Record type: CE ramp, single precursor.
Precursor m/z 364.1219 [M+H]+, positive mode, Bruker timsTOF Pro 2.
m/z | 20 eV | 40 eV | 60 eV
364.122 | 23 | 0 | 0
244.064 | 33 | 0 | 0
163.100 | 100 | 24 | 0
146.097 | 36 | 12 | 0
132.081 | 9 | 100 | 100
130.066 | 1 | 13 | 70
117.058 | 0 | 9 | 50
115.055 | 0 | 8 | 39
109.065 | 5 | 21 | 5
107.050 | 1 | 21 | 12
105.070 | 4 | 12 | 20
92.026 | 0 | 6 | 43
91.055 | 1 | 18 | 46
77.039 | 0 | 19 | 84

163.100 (C10H13NO+) rules the low-energy spectrum, and 132.081 (C9H10N+) rules the high-energy one.
1. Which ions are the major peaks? 244.064 C10H14NO4S+, 163.100 C10H13NO+, 146.097 C10H12N+, 132.081 C9H10N+, 130.066 C9H8N+, 117.058 C8H7N+, 115.055 C9H7+, 109.065 C7H9O+
2. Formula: C18H21NO5S
3. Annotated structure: COc1ccc(OC)c(S(=O)(=O)N2CCOC(c3ccccc3)C2)c1
